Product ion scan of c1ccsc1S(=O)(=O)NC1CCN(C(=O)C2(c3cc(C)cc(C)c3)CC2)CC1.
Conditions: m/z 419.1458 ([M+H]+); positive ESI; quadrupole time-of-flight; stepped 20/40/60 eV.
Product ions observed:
```
mass=145.1017;height=999
mass=130.0781;height=178
mass=173.0964;height=149
mass=419.1461;height=146
mass=105.0704;height=143
mass=117.0704;height=62
mass=129.0701;height=52
mass=143.0860;height=35
```
